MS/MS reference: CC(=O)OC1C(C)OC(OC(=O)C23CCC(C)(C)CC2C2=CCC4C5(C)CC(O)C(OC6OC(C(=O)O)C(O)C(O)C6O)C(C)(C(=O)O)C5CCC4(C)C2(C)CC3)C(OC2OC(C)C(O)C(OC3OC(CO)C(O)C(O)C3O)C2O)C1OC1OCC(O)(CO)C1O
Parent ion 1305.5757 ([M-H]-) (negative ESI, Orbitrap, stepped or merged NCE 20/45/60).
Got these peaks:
71.013 (rel. 41) [C3H3O2-]; 72.993 (rel. 81) [C2HO3-]; 73.029 (rel. 24) [C3H5O2-]; 85.029 (rel. 53) [C4H5O2-]; 101.024 (rel. 29) [C4H5O3-]; 103.003 (rel. 25) [C3H3O4-]; 113.024 (rel. 100) [C5H5O3-]; 193.035 (rel. 41) [C6H9O7-]
